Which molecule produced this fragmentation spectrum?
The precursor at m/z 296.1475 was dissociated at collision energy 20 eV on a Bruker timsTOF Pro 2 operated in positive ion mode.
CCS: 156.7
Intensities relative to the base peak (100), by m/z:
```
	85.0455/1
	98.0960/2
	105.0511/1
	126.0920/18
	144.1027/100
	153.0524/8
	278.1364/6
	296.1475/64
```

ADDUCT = [M+H]+
NEUTRAL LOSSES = H2O (water) to 278.1364
FORMULA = C13H20F3NO3
SMILES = CC1C(C(=O)O)CCCN1C(=O)CC(C)(C)C(F)(F)F
